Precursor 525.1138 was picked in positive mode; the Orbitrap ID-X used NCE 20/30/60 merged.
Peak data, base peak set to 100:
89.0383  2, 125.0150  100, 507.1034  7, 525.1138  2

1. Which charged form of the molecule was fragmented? [M+H]+
2. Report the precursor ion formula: C23H21ClF3N4O5+
3. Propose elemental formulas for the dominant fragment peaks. 507.1034 C23H19ClF3N4O4+; 125.0150 C7H6Cl+
4. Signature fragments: 125.0150 = chlorobenzyl
5. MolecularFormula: C23H20ClF3N4O5
6. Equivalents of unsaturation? 14
7. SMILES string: Cn1c(=O)n(CCCO)c(=O)c2c1nc(Oc1cccc(OC(F)(F)F)c1)n2Cc1ccc(Cl)cc1
